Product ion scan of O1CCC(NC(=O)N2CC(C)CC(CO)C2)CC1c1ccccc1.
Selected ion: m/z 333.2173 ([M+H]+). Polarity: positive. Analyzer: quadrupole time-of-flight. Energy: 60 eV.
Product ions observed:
**s (above 30% of base peak)** 91.0545; 115.0548; 117.0704; 128.0626
**m (5-30%)** 93.0703; 95.0859; 112.1126; 127.0552; 141.0707
**w (below 5%)** 88.0397; 96.0452; 143.0861
CCS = 184.2
